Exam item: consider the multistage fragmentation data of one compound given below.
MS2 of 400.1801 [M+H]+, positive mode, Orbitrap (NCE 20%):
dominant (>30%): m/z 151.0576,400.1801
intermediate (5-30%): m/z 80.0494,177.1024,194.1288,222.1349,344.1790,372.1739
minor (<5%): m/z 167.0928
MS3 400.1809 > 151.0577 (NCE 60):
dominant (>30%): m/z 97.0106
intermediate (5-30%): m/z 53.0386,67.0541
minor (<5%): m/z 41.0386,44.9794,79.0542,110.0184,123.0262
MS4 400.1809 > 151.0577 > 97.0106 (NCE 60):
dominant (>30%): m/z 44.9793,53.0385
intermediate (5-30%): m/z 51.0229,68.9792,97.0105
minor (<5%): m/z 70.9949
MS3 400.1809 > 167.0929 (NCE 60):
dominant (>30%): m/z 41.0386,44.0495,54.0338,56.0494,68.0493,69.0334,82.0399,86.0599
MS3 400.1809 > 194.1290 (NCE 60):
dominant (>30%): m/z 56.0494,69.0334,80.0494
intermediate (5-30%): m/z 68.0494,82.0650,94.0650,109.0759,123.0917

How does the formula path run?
C20H26N5O2S+ -(C11H15N5O2)-> C9H11S+ -(C4H6)-> C5H5S+
C20H26N5O2S+ -(C13H15NOS)-> C7H11N4O+
formula	C20H25N5O2S
smiles	O=C1CCCN1Cc1cn(C2CN(C(=O)C3(c4cccs4)CCCC3)C2)nn1
